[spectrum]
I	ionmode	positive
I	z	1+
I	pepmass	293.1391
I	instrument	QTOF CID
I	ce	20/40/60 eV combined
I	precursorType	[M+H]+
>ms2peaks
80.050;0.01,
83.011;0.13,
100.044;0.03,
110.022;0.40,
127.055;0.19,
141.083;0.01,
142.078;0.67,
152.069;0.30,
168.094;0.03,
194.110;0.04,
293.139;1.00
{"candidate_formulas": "C13H21FO6 (-1.3 ppm), C12H16F4N4 (+2.4 ppm), C15H21N2O2P (-7.7 ppm), C16H21ClN2O (-8.3 ppm); 25 CHNOPSFCl formulas within 10 ppm", "formula": "C12H16F4N4", "fragments": "152.069 C6H9F3N+, 142.078 C6H9FN3+, 110.022 C3H3F3N+", "smiles": "CCc1ncnc(NC2CC(NCC(F)(F)F)C2)c1F"}
